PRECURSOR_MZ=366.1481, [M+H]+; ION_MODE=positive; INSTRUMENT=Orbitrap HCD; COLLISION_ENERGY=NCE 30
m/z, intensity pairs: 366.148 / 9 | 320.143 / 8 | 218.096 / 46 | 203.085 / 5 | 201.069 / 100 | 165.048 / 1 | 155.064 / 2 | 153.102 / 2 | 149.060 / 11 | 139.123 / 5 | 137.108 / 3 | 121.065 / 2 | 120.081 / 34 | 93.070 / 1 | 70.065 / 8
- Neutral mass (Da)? 365.1409
- Formula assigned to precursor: C17H24N3O4S+
- Major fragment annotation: 320.143 C16H22N3O2S+; 203.085 C8H15N2O2S+; 201.069 C8H13N2O2S+; 149.060 C9H9O2+; 139.123 C8H15N2+; 120.081 C8H10N+
- Give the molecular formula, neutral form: C17H23N3O4S
- Unsaturation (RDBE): 8
- SMILES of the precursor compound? CCc1nn(C)c(CC)c1S(=O)(=O)NC(C(=O)O)c1cccc(C)c1
